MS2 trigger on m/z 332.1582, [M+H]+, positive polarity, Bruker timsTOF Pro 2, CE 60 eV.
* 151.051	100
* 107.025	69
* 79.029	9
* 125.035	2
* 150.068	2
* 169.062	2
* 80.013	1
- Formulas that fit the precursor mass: C15H20F3N3O2 (+0.5 ppm), C21H18FN3 (+7.4 ppm), C17H27ClFNS (-8.3 ppm); 43 CHNOPSFCl formulas within 10 ppm
- What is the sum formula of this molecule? C15H20F3N3O2
- Single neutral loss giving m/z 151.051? C8H14F3N
- Structure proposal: O=C(NCC1CCCC(C(F)(F)F)C1)c1cn2c(n1)COCC2
